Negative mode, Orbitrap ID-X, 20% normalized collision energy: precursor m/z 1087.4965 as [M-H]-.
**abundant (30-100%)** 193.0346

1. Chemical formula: C52H80O24
2. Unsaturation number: 13
3. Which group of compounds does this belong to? Lipids and lipid-like molecules > Prenol lipids > Terpene glycosides
4. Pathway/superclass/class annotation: Terpenoids > Triterpenoids > Oleanane triterpenoids
5. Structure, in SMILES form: CC1OC(OC2C(OC(=O)C34CCC(C)(C)CC3C3=CCC5C6(C)CC(O)C(OC7OC(C(=O)O)C(O)C(O)C7O)C(C)(C(=O)O)C6CCC5(C)C3(C)CC4)OCC(O)C2O)C(O)C(O)C1OC1OCC(O)C(O)C1O
6. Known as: 3-GluA-28-Xyl(1-4)Rha(1-2)Ara Medicagenic acid (NMR)
7. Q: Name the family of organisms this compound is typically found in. Fabaceae
